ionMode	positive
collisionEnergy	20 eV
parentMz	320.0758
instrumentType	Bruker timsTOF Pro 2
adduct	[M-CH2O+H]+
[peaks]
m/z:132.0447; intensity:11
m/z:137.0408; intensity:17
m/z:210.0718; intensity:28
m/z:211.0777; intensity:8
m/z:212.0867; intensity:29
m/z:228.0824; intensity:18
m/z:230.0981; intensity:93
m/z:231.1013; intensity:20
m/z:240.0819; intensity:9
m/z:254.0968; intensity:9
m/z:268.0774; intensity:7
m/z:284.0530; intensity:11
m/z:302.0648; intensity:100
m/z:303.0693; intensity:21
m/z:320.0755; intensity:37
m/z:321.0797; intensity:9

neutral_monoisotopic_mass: 349.0784. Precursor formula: C16H15FNO3S+. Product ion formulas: 302.0648 C16H13FNO2S+, 284.0530 C16H11FNOS+, 137.0408 C8H6FO+, 132.0447 C8H6NO+. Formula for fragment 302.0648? C16H13FNO2S+. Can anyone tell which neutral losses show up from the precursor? H2O (water) to 302.0648; H4O2 (two waters) to 284.0530. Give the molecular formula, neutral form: C17H16FNO4S. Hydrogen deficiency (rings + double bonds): 10. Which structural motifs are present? amide, benzene ring, aryl fluoride. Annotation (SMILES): O=C(CS(=O)Cc1cc(F)cc2c1OCOC2)Nc1ccccc1.
